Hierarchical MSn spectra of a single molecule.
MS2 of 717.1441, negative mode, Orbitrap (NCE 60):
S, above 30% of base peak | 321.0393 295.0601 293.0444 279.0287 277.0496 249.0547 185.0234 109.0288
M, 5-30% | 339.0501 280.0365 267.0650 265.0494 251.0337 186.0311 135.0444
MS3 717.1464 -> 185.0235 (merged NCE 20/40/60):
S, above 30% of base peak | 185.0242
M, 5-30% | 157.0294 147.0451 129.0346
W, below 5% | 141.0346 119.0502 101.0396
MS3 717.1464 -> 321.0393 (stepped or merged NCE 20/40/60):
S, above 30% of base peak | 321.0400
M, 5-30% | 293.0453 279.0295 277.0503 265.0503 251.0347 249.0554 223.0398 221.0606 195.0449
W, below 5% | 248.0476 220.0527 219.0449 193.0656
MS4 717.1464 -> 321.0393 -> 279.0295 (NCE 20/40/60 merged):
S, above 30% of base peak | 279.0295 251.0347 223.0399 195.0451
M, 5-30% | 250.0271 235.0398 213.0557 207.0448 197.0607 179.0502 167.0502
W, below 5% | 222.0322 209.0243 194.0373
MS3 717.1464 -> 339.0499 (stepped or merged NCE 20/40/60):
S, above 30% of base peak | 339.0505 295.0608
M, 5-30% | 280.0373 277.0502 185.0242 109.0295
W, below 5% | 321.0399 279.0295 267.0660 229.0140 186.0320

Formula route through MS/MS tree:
C36H29O16- -(C25H24O13)-> C11H5O3-
C36H29O16- -(C18H20O10)-> C18H9O6- -(C2H2O)-> C16H7O5-
C36H29O16- -(C18H18O9)-> C18H11O7-
Adduct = [M-H]-
Formula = C36H30O16
Class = Phenylpropanoids and polyketides > Stilbenes
Name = Salvianolic acid E
Smiles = O=C(C=Cc1ccc(O)c(O)c1C(=Cc1ccc(O)c(O)c1)C(=O)OC(Cc1ccc(O)c(O)c1)C(=O)O)OC(Cc1ccc(O)c(O)c1)C(=O)O
